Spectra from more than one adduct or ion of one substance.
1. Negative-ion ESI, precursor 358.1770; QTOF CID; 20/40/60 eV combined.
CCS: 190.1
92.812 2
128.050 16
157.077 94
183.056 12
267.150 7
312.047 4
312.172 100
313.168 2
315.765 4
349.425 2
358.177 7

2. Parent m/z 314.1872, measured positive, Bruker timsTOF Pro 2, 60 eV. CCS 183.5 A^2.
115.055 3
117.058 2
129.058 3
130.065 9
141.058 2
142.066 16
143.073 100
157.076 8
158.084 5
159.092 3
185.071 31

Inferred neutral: 313.1788 from 358.1770 as [M+HCOO]-, 313.1799 from 314.1872 as [M+H]+
- Formula: C18H23N3O2
- Which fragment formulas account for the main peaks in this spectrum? from the [M+HCOO]- precursor, 312.172 C18H22N3O2-, 267.150 C17H19N2O-, 183.056 C11H7N2O-, 157.077 C10H9N2-, 128.050 C9H6N-
- Please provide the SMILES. CCC(NC(=O)NCc1ccc2ncccc2c1)C1CCCO1
